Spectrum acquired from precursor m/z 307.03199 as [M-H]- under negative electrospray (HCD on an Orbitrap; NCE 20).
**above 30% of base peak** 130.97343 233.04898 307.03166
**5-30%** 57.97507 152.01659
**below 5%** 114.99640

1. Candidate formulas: C9H10F2N4O4S (+0.6 ppm), C7H12F3N2O6P (+2.5 ppm), C12H12N4O2S2 (-2.9 ppm), C19H10ClFO (-3.7 ppm), C12H9FN4O3S (+4.3 ppm); 45 CHNOPSFCl formulas within 5 ppm
2. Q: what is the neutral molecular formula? C12H12N4O2S2
3. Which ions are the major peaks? 152.01659 C7H6NOS-; 130.97343 C3H3N2S2-; 57.97507 CNS-
4. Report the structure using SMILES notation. Cc1nnc(SCC(=O)Nc2oc(C)c(C)c2C#N)s1
5. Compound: N-(3-cyano-4,5-dimethyl-2-furyl)-2-[(5-methyl-1,3,4-thiadiazol-2-yl)sulfanyl]acetamide
